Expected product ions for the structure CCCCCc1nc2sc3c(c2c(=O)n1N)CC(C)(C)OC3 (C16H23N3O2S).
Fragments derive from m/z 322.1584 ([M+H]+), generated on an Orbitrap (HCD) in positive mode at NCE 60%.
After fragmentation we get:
strong (over 30%): 152.016 170.027 178.032 | medium (5 to 30%): 55.054 [C4H7+] 97.011 125.005 205.043 [C10H9N2OS+] 235.103 236.074 247.090 [C13H15N2OS+] 263.085 [C13H15N2O2S+] 264.117 [C13H18N3OS+]
